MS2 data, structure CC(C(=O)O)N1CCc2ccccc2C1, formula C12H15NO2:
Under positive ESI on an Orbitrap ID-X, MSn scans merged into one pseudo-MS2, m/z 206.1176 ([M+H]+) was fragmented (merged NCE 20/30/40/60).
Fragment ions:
strong (>30%): 56.0493 [C3H6N+] 160.1120 [C11H14N+] 206.1177 [C12H16NO2+]
medium (5-30%): 74.0598 [C3H8NO+] 91.0541 [C7H7+] 102.0548 [C4H8NO2+] 115.0542 [C9H7+] 117.0698 [C9H9+]
